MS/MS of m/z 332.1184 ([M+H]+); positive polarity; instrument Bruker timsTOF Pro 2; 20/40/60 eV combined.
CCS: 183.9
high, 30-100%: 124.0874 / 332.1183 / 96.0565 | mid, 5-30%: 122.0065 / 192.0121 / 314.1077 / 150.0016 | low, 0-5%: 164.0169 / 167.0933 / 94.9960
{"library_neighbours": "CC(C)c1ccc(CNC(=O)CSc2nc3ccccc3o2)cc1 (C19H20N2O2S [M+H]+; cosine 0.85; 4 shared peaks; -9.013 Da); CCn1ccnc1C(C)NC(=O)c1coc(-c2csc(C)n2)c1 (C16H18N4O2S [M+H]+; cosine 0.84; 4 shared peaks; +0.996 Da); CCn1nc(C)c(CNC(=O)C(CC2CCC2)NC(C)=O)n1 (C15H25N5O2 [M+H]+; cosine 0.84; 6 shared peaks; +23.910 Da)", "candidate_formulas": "C12H24ClFNO4P (-1.3 ppm), C9H16F3N5O5 (+2.3 ppm), C15H17N5O2S (+2.5 ppm), C10H23FN3O4PS (-5.9 ppm), C12H18F5N3S (-9.2 ppm); 61 CHNOPSFCl formulas within 10 ppm", "formula": "C15H17N5O2S", "fragments": "314.1077 C15H16N5OS+, 192.0121 C9H6NO2S+, 124.0874 C6H10N3+, 122.0065 C6H4NS+, 96.0565 C4H6N3+", "smiles": "CCn1cnnc1CCNC(=O)c1nc(-c2cccs2)oc1C"}
